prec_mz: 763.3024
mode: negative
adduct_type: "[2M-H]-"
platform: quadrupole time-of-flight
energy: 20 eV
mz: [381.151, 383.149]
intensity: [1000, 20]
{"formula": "C18H26N2O5S"}
